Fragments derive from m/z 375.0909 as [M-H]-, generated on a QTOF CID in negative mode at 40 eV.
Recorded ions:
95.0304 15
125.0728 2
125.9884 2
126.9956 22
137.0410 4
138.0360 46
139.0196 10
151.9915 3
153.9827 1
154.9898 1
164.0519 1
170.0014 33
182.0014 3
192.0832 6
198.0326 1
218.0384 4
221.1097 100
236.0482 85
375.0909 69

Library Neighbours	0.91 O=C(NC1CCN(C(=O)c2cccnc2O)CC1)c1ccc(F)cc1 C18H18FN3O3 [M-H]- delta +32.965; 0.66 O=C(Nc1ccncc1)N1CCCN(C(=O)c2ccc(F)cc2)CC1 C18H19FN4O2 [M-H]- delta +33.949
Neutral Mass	376.0990
Candidate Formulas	C19H18ClFN2O3 (-2.2 ppm), C12H23ClFN2O6P (+4.1 ppm), C14H14FN8O2P (+5.4 ppm), C16H24O6S2 (-8.7 ppm); 150 CHNOPSFCl formulas within 10 ppm
Formula	C19H18ClFN2O3
Fragments	236.0482 C12H11ClNO2-; 221.1097 C12H14FN2O-; 192.0832 C11H11FNO-; 170.0014 C7H5ClNO2-; 138.0360 C7H5FNO-; 137.0410 C8H6FO-; 126.9956 C6H4ClO-; 95.0304 C6H4F-
Smiles	c1(Cl)ccc(O)c(C(=O)N2CCC(NC(=O)c3ccc(F)cc3)CC2)c1
